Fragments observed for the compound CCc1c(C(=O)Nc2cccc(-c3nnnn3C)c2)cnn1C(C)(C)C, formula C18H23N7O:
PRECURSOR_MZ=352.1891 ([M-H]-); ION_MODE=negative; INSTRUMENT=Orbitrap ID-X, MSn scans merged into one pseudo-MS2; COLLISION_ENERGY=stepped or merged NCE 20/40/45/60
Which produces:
65.0144,31
94.0663,45 C6H8N-
95.0613,54 C5H7N2-
104.0381,66 C6H4N2-
131.0489,100
135.0929,20 C8H11N2-
151.1241,73 C9H15N2-
352.1892,77 C18H22N7O-
